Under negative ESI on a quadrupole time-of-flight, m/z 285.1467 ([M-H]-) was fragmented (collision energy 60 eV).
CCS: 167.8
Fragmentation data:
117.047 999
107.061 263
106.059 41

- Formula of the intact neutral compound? C14H18N6O
- Write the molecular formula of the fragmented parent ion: C14H17N6O-
- Which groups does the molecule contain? amide, aniline nitrogen, benzene ring, piperidine
- Give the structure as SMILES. O=C(Cn1cnnn1)Nc1ccccc1N1CCCCC1
